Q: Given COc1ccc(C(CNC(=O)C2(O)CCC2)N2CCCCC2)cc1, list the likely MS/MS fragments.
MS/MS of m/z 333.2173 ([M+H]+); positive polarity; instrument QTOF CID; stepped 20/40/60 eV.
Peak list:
#1 333.2179 0.08 [C19H29N2O3+]
#2 248.1288 0.62 [C14H18NO3+]
#3 230.1181 0.03 [C14H16NO2+]
#4 150.0917 1.00 [C9H12NO+]
#5 135.0681 0.08 [C8H9NO+]
#6 134.0626 0.02
#7 133.0649 0.03 [C9H9O+]
#8 123.0806 0.03 [C8H11O+]
#9 121.0650 0.19 [C8H9O+]
#10 118.0653 0.20 [C8H8N+]
#11 108.0570 0.03 [C7H8O+]
#12 91.0544 0.07 [C7H7+]
#13 86.0965 0.09 [C5H12N+]
Ion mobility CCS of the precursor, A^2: 183.7
